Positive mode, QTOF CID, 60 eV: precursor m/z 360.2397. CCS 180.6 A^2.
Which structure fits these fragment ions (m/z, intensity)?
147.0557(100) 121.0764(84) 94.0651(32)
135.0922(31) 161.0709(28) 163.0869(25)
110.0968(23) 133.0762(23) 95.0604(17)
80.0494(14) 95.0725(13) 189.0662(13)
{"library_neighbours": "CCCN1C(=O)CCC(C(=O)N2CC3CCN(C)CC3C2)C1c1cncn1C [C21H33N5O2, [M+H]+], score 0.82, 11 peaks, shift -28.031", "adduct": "[M+H]+", "formula": "C19H29N5O2", "fragments": "147.0557 C8H7N2O+, 121.0764 C7H9N2+, 94.0651 C6H8N+", "groups": "amide; lactam; tertiary amine; pyrazole", "smiles": "CCN1C(=O)CCC(C(=O)NCC2=CCN(C)CC2)C1c1ccnn1C"}
